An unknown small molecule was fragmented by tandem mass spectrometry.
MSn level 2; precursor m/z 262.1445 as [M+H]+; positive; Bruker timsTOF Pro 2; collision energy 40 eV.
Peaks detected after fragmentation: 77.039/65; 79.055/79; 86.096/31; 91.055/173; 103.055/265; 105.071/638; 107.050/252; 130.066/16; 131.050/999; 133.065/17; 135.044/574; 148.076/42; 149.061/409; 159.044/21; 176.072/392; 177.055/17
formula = C15H19NO3
smiles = CC1(NC(=O)CCc2ccc(C(=O)O)cc2)CCC1
